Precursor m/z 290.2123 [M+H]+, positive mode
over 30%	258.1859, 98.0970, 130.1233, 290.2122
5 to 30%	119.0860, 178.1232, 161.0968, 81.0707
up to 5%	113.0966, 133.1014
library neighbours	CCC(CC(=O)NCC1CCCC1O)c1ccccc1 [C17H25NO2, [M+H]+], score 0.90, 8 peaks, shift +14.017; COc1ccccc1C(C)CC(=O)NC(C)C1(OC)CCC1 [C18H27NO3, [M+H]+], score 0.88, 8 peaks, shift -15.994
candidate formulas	C11H27N7S (+0.5 ppm), C18H27NO2 (+2.9 ppm), C13H28ClN5 (+5.9 ppm), C13H25F2N5 (-9.6 ppm); 7 CHNOPSFCl formulas within 10 ppm
formula	C18H27NO2
neutral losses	CH4O (methanol) to 258.1859
smiles	COC1CCCCC1NC(=O)CCc1ccc(C)cc1C
name	3-(2,4-dimethylphenyl)-N-[(1S,2S)-2-methoxycyclohexyl]propanamide
instrument	Bruker timsTOF Pro 2
collision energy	20 eV
ccs	165.6
